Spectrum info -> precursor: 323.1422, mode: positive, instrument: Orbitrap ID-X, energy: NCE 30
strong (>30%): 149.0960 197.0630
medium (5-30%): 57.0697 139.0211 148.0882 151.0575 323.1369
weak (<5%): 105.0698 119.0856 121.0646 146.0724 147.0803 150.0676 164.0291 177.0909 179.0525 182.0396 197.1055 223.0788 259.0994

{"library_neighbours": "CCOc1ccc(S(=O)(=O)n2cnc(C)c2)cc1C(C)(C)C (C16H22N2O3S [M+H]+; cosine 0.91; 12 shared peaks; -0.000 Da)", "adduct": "[M+H]+", "candidate_formulas": "C16H22N2O3S (-0.6 ppm), C9H16F6N6 (+2.7 ppm), C9H19FN8O2S (+4.2 ppm); 23 CHNOPSFCl formulas within 5 ppm", "formula": "C16H22N2O3S", "fragments": "197.0630 C10H13O2S+, 149.0960 C10H13O+, 148.0882 C10H12O+", "name": "1-(5-tert-butyl-2-ethoxyphenyl)sulfonyl-3-methylpyrazole", "smiles": "CCOc1ccc(C(C)(C)C)cc1S(=O)(=O)n1ccc(C)n1"}
